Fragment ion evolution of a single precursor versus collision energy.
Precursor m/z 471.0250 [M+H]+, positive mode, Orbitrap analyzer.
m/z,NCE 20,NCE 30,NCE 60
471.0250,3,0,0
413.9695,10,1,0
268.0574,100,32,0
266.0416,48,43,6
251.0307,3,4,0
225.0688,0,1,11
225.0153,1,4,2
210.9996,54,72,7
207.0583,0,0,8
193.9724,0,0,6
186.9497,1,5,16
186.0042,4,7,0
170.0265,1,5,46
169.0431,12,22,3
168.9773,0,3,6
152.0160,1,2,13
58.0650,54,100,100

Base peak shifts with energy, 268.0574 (C11H14N3OS2+) first, then 58.0650 (C3H8N+) at the top of the ramp.
FORMULA	C16H19BrN6O2S2
SMILES	CCN1CCc2c(sc(NC(=S)NC(=O)c3c(Br)cnn3C)c2C(N)=O)C1
